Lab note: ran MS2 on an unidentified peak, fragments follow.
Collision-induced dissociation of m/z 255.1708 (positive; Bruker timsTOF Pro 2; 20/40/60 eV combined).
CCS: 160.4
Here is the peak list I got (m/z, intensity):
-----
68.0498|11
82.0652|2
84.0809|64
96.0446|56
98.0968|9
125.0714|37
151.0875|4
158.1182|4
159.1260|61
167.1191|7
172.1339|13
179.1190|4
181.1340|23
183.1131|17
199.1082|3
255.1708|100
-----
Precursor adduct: [M+H]+. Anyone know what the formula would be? C13H22N2O3. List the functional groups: methoxy; tertiary amine; morpholine. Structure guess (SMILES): COCC1CN(Cc2cc(C)no2)CC(C)(C)O1.
